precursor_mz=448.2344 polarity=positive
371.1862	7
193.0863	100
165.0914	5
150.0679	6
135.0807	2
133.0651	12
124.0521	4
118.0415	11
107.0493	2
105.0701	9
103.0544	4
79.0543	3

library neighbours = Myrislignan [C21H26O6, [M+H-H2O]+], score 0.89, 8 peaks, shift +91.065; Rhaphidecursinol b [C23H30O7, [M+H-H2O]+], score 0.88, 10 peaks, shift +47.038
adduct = [M+NH4]+
formula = C24H30O7
precursor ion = C24H34NO7+
class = Benzyloxycarbonyls
groups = ester; methoxy; benzene ring
name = Maceneolignan H
smiles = C=CCc1cc(OC)c(OC(C)C(OC(C)=O)c2ccc(OC)c(OC)c2)c(OC)c1
reported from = Myristica fragrans
instrument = Orbitrap ID-X
collision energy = NCE 15/20/60 merged
